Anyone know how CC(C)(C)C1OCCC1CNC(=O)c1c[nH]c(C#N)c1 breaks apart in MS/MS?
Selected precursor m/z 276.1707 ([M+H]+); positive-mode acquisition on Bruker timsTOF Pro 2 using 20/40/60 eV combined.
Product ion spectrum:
intense [above 30% of base peak]: 119.025 [C6H3N2O+] | moderate [5-30%]: 91.030 [C5H3N2+] 123.118 [C9H15+] 136.052 [C6H6N3O+] 148.052 [C7H6N3O+] | faint [below 5%]: 81.070 [C6H9+] 93.046 [C5H5N2+] 97.102 [C7H13+] 140.144 [C9H18N+] 158.155 [C9H20NO+] 276.171 [C15H22N3O2+]
Ion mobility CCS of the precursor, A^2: 169.9
